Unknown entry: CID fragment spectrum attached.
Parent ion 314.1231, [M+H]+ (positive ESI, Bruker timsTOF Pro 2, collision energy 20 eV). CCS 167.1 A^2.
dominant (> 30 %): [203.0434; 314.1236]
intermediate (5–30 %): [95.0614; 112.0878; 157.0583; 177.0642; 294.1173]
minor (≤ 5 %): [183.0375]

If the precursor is [M+H]+, then M = 314.1231 - 1.0073 = 313.1158 Da.
Mass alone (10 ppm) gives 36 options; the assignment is C13H14F3N5O, error +2.5 ppm, RDBE 8.
Peak-by-peak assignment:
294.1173 C13H14F2N5O+, loss of hydrogen fluoride (FH)
203.0434 C8H6F3N2O+, loss of C5H9N3
177.0642 C7H8F3N2+, loss of C6H7N3O
112.0878 C5H10N3+, loss of C8H5F3N2O
Bond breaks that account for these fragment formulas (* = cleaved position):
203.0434 *C(=O)Nc1cnc(C(F)(F)F)c(C)c1
177.0642 *Nc1cnc(C(F)(F)F)c(C)c1
112.0878 *NCCc1cn[nH]c1
The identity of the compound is Cc1cc(NC(=O)NCCc2cn[nH]c2)cnc1C(F)(F)F, formula C13H14F3N5O.
